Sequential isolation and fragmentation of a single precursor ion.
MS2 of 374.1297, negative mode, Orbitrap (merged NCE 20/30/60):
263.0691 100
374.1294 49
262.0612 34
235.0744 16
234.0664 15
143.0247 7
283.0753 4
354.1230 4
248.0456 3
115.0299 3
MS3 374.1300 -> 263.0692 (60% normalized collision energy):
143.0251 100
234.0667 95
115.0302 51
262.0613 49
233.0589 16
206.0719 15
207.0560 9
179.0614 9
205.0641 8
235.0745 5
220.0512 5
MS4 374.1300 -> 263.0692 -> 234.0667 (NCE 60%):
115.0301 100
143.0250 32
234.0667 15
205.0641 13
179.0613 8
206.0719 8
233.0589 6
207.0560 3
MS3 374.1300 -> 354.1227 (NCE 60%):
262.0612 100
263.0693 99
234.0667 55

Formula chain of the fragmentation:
C22H17FN3O2- -(C7H8F)-> C15H9N3O2- -(CHO)-> C14H8N3O-
C22H17FN3O2- -(FH)-> C22H16N3O2-
{"adduct": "[M-H]-", "formula": "C22H18FN3O2", "class": "Benzodiazines", "smiles": "Cc1cc(F)c(Nc2ncnc3cc(OCc4ccccc4)ccc23)cc1O"}
